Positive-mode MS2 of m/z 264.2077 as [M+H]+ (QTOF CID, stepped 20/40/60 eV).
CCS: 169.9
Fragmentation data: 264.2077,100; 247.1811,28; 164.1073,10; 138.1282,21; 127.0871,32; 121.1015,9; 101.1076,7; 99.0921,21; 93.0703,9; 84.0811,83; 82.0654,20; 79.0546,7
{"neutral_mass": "263.1998", "neutral_losses": "H3N (ammonia) to 247.1811", "formula": "C15H25N3O", "rdbe": "5", "groups": "primary amine; urea; piperidine", "smiles": "C1CC(N)CN(C(=O)NCC2CC3C=CC2CC3)C1", "name": "3-amino-N-({bicyclo[2.2.2]oct-5-en-2-yl}methyl)piperidine-1-carboxamide"}
